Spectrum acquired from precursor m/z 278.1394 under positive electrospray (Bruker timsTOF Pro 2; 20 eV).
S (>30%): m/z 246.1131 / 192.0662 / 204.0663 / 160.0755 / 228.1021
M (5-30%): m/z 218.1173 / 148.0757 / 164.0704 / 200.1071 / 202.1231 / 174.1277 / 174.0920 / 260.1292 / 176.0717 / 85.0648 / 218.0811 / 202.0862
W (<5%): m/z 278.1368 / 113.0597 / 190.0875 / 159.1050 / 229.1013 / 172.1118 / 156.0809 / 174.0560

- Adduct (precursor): [M+H]+
- What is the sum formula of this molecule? C15H19NO4
- Candidate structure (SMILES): COC(C(=O)Nc1cc(C(=O)O)c(C)cc1C)C1CC1
- Substance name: 5-(2-cyclopropyl-2-methoxyacetamido)-2,4-dimethylbenzoic acid
